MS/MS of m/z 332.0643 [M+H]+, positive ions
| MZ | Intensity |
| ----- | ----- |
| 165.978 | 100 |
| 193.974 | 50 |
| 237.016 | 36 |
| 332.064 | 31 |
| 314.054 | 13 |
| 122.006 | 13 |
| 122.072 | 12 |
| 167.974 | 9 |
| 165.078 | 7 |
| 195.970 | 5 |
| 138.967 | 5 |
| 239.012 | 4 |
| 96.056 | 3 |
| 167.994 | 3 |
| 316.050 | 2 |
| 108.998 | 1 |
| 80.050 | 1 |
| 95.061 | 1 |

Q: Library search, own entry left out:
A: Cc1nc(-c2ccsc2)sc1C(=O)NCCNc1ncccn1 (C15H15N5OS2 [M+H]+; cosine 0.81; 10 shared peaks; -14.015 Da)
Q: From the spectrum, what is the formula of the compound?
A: C14H13N5OS2
Q: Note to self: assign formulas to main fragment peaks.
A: 237.016 C10H9N2OS2+; 193.974 C8H4NOS2+; 165.978 C7H4NS2+
Q: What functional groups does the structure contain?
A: amide; thiophene; thiazole; pyrimidine
Q: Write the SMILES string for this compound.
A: O=C(NCCNc1ncccn1)c1cnc(-c2cccs2)s1
Q: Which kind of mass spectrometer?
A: Bruker timsTOF Pro 2
Q: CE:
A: stepped 20/40/60 eV
Q: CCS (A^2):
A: 178.3
